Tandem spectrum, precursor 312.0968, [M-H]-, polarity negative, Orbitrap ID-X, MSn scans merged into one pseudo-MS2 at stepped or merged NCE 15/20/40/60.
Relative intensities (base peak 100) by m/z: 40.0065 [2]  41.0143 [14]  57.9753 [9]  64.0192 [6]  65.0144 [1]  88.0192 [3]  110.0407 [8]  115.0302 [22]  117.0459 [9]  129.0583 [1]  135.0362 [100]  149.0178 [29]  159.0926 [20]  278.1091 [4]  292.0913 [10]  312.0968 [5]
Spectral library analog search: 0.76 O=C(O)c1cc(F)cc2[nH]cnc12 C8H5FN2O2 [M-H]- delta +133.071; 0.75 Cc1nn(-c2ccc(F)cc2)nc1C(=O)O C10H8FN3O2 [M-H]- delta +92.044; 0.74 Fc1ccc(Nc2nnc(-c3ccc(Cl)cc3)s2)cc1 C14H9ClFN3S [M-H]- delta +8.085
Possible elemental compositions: C15H18F2NO2P (-0.8 ppm), C17H16FN3S (-2.6 ppm), C11H24ClN3OS2 (-2.7 ppm), C12H25ClNO2PS (+2.8 ppm); 27 CHNOPSFCl formulas within 5 ppm
Formula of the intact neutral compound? C17H16FN3S
Assign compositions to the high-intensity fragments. 292.0913 C17H14N3S-, 159.0926 C10H11N2-, 149.0178 C7H5N2S-, 110.0407 C6H5FN-, 57.9753 CNS-
Identify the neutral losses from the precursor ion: FH (hydrogen fluoride) to 292.0913
Equivalents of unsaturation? 11
What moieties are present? aniline nitrogen; benzene ring; indole; aryl fluoride
Structure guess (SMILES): Fc1ccccc1NC(=S)NCCc1c[nH]c2ccccc12
Name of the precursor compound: 1-(2-fluorophenyl)-3-[2-(1H-indol-3-yl)ethyl]thiourea
